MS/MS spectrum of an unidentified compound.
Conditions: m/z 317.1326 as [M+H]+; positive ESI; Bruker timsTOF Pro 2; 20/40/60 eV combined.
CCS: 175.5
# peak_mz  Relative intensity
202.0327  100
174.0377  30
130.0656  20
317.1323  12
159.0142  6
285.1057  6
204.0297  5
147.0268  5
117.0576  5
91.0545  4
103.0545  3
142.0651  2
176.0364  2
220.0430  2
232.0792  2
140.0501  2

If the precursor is [M+H]+, then M = 317.1326 - 1.0073 = 316.1253 Da.
How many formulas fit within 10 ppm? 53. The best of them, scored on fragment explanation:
C8H22FN6O2PS +2.1 ppm, 93%
C11H19F3N2O5 +2.3 ppm, 78%
C17H20N2O2S +2.5 ppm, 96%
C10H23ClFN4O2P +7.0 ppm, 76%
C10H17FN8OS +7.3 ppm, 94%
The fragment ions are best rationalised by C17H20N2O2S (delta +2.5 ppm, RDBE 9).
Given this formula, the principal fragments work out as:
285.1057 C16H17N2OS+, loss of methanol (CH4O)
202.0327 C11H8NOS+, loss of C6H13NO
174.0377 C10H8NS+, loss of C7H13NO2
159.0142 C9H5NS+, loss of C8H16NO2
91.0545 C7H7+, loss of C10H14N2O2S
Suggested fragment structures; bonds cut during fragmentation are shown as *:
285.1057 *CCN(C(=O)c1csc(-c2ccc(C)cc2)n1)C1CC1
202.0327 *C(=O)c1csc(-c2ccc(C)cc2)n1
174.0377 *c1csc(-c2ccc(C)cc2)n1
159.0142 *c1ccc(-c2nc(*)cs2)cc1
Matched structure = N-cyclopropyl-N-(2-methoxyethyl)-2-(4-methylphenyl)-1,3-thiazole-4-carboxamide, C17H20N2O2S, COCCN(C(=O)c1csc(-c2ccc(C)cc2)n1)C1CC1
